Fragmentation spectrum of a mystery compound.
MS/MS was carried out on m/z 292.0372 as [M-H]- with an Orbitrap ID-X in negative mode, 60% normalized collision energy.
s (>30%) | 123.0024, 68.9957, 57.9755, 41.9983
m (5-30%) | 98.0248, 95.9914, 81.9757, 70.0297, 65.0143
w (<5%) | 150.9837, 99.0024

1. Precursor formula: C10H9F3N3O2S-
2. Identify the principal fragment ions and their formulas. 123.0024 C5H3N2S-; 98.0248 C4H4NO2-; 70.0297 C3H4NO-; 68.9957 CF3-; 41.9983 CNO-
3. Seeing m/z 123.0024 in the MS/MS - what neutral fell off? C5H6F3NO2
4. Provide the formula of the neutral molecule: C10H10F3N3O2S
5. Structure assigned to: N-(3,3,3-trifluoro-2-hydroxy-2-methylpropyl)imidazo[4,3-b][1,3]thiazole-3-carboxamide
6. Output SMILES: CC(O)(CNC(=O)c1csc2cncn12)C(F)(F)F
